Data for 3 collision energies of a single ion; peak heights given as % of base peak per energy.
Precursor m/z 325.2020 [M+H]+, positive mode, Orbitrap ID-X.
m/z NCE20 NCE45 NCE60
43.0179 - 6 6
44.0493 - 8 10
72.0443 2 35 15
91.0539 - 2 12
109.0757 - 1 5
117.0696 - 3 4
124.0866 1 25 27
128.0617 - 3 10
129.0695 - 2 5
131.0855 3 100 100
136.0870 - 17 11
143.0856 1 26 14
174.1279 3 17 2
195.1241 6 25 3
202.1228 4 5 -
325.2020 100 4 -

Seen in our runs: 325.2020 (C19H25N4O+) tops the low-energy scan, 131.0855 (C10H11+) tops the high-energy scan.
1. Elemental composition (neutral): C19H24N4O
2. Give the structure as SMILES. CN(C(=O)Cn1nnc2c1CCCC2)C1CCCc2ccccc21
